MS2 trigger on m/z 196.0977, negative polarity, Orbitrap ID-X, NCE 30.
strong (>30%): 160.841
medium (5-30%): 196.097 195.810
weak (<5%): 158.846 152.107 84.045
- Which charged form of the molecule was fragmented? [M-H]-
- So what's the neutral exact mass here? 197.1052
- Candidate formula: C10H15NO3
- Write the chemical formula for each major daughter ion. 152.107 C9H14NO-
- What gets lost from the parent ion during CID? CO2 (carbon dioxide) to 152.107
- Compound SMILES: OC(=O)C1CCN(C(=O)C2CC2)CC1
